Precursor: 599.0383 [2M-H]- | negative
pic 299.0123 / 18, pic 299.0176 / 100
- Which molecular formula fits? C11H12N2O4S2
- Which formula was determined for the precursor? C22H23N4O8S4-
- Which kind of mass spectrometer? Bruker timsTOF Pro 2
- Collision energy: 20 eV
- Collision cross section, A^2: 217.6
